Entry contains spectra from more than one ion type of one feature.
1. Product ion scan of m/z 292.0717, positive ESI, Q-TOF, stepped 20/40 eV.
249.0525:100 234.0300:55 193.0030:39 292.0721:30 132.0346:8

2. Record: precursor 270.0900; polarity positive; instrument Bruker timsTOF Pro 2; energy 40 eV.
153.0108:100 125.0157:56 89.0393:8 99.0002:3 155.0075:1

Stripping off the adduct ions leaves 269.0825 from 292.0717 as [M+Na]+; 269.0827 from 270.0900 as [M+H]+.
Question: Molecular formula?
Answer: C13H16ClNO3
Question: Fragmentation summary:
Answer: from the [M+Na]+ precursor, 249.0525 C11H13ClNNaO2+; 234.0300 C10H10ClNNaO2+
Question: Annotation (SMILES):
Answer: CCC(C(=O)O)N(C)C(=O)c1ccc(C)cc1Cl
Question: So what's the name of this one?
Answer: 2-[1-(2-chloro-4-methylphenyl)-N-methylformamido]butanoic acid
